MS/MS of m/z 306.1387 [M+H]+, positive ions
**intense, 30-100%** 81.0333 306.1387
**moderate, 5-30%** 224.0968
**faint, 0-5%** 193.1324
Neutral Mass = 305.1310
Formula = C14H19N5OS
Fragments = 224.0968 C9H14N5S+, 81.0333 C5H5O+
Class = Triazines / Aminotriazines
Smiles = c1(CSCc2ccco2)nc(N)nc(N2CCCCC2)n1
Instrument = Orbitrap ID-X
Collision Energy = NCE 20%
